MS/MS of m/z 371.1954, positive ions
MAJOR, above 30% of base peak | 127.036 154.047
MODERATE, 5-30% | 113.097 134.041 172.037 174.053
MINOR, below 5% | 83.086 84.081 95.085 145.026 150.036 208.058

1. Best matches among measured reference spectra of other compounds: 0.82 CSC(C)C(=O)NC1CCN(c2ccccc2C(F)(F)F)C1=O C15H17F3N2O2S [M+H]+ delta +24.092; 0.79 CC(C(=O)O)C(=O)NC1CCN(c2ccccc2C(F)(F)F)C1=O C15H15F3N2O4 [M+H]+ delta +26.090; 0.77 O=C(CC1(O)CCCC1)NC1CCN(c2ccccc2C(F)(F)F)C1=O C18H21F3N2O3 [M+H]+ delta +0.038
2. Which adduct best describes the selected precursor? [M+H]+
3. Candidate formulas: C14H23FN8O3 (+1.1 ppm), C19H25F3N2O2 (+3.5 ppm), C11H24F6N6O (-9.3 ppm), C19H31ClN2OS (+9.6 ppm), C13H31ClN6O2S (-9.9 ppm); 61 CHNOPSFCl formulas within 10 ppm
4. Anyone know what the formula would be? C19H25F3N2O2
5. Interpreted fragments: 174.053 C8H7F3N+; 172.037 C8H5F3N+; 134.041 C8H5FN+; 127.036 C7H5F2+; 113.097 C7H13O+
6. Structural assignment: C1CC(N(C)CCC2CCOCC2)C(=O)N1c1ccccc1C(F)(F)F
7. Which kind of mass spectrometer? Bruker timsTOF Pro 2
8. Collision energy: 60 eV
9. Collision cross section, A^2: 185.3
